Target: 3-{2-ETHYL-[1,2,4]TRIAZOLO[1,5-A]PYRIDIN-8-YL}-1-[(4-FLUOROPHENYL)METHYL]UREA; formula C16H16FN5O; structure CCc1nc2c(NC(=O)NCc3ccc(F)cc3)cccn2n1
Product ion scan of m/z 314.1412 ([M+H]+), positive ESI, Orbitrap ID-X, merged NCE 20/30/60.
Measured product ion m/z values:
strong (>30%): 109.0447 [C7H6F+] 163.0978 [C8H11N4+] 189.0771 [C9H9N4O+] 314.1414 [C16H17FN5O+]
medium (5-30%): 161.0458 [C7H5N4O+] 174.0538 [C8H6N4O+] 271.1358
weak (<5%): 108.0555 148.0744 [C7H8N4+] 221.0745
